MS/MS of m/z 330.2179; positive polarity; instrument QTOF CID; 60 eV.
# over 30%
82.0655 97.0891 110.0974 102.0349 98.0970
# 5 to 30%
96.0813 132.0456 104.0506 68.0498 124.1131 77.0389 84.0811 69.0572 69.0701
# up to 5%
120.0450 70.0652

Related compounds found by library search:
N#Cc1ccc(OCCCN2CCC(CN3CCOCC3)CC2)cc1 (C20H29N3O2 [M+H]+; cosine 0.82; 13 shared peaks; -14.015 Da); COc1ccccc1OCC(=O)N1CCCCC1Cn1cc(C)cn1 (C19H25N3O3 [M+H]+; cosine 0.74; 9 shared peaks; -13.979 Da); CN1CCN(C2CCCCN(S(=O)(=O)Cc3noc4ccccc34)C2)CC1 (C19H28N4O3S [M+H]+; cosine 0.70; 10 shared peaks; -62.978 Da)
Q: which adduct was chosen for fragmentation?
[M+H]+
Which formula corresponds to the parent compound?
C19H27N3O2
Detected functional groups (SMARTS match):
tertiary amine; nitrile; benzene ring; morpholine; pyrrolidine
Deduced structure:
CC1C(N2CCOCC2)CCN1CCCOc1ccc(C#N)cc1
